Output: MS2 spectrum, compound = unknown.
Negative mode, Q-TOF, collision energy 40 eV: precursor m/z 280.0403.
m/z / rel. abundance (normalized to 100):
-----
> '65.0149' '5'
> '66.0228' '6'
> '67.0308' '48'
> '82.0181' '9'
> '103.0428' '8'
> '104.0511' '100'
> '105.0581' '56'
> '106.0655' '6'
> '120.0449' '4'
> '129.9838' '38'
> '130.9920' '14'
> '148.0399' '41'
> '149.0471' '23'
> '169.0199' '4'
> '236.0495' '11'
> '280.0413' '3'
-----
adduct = [M-H]-
formula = C11H11N3O4S
groups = carboxylic acid; aniline nitrogen; sulfonamide; benzene ring; pyrazole
smiles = Cc1cc(NS(=O)(=O)c2cn[nH]c2)ccc1C(=O)O
